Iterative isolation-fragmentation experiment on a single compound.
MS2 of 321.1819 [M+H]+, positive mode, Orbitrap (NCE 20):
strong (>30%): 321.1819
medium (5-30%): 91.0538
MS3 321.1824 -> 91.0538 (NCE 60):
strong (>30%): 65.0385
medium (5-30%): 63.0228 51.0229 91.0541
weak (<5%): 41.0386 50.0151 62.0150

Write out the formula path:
C18H21N6+ -(C11H14N6)-> C7H7+
{"formula": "C18H20N6", "smiles": "c1ccc(CN2CC3CN(c4ncnc5[nH]ncc45)CC3C2)cc1"}
